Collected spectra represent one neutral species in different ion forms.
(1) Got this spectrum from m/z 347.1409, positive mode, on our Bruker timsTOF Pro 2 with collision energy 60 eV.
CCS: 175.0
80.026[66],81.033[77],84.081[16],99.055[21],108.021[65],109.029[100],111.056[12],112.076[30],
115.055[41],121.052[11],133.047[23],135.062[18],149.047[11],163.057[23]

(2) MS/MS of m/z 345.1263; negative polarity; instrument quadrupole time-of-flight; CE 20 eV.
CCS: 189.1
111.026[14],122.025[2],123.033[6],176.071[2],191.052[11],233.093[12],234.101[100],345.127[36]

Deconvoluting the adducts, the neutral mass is 346.1336 from 347.1409 as [M+H]+; 346.1336 from 345.1263 as [M-H]-.
1. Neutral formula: C18H19FN2O4
2. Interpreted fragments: from the [M+H]+ precursor, 112.076 C6H10NO+; 109.029 C6H5O2+; 108.021 C6H4O2+; 81.033 C5H5O+; 80.026 C5H4O+
3. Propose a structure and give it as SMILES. CN1CC(NC(=O)c2ccc(COc3ccc(F)cc3)o2)CCC1=O
